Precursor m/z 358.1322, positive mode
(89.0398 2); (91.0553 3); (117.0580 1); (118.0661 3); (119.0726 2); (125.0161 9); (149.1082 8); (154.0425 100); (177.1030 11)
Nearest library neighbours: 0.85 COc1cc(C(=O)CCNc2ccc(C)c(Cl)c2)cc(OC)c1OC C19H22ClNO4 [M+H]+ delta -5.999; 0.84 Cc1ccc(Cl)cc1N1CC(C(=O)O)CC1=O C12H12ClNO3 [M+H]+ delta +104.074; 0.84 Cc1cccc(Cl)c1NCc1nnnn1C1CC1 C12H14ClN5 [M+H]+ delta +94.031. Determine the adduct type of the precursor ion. [M+H]+. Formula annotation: C19H20ClN3O2. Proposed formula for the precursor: C19H21ClN3O2+. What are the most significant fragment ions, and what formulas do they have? 177.1030 C10H13N2O+, 154.0425 C8H9ClN+, 149.1082 C9H13N2+, 125.0161 C7H6Cl+, 91.0553 C7H7+. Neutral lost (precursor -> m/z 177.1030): C9H8ClNO. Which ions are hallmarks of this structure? 125.0161 = chlorobenzyl. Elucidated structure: Cc1c(Cl)cccc1NCC(=O)N1c2ccccc2NC(=O)C1(C)C. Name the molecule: 4-{2-[(3-chloro-2-methylphenyl)amino]acetyl}-3,3-dimethyl-1,2,3,4-tetrahydroquinoxalin-2-one. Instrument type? Bruker timsTOF Pro 2. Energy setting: stepped 20/40/60 eV. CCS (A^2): 186.7.
